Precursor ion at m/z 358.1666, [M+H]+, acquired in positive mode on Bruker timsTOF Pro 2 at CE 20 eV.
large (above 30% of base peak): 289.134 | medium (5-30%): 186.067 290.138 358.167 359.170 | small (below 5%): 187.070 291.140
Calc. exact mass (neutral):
357.1590
Which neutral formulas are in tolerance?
C18H28FNOS2 (-0.9 ppm), C21H19N5O (+1.0 ppm), C15H29F2NO2S2 (-4.1 ppm); 53 CHNOPSFCl formulas within 10 ppm
Formula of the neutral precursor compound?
C21H19N5O
Fragment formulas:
289.134 C19H17N2O+; 186.067 C10H8N3O+
Any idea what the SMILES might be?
N#CC1CN(C(=O)c2ccccc2Cn2cncn2)CC1c1ccccc1
